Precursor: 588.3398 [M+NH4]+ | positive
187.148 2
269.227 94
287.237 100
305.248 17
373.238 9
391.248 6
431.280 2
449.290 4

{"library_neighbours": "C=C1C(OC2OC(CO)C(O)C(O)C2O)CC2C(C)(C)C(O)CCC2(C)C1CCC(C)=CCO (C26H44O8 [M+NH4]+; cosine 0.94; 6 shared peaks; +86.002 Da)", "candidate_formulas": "C28H42ClF3N6O (-0.2 ppm), C29H46O11 (+3.4 ppm), C28H48Cl2N6S (+3.8 ppm); 153 CHNOPSFCl formulas within 5 ppm", "formula": "C29H46O11", "class": "Prenol lipids / Terpene glycosides", "smiles": "C1(OC2CC3C(C)(C)C(O)CCC3(C)C(CCC(C)=CCOC(=O)CC(=O)O)C2=C)OC(CO)C(O)C(O)C1O", "instrument": "Orbitrap ID-X", "collision_energy": "NCE 15"}
